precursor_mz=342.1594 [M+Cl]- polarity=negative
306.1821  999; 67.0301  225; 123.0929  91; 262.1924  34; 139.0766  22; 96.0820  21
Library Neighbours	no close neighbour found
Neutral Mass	307.1896
Formula	C16H25N3O3
Smiles	CC(C)(C)n1cc(C(=O)NC2(C(=O)O)CCCCCC2)cn1
Instrument	Orbitrap ID-X, MSn scans merged into one pseudo-MS2
Collision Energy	stepped or merged NCE 15/20/40/60
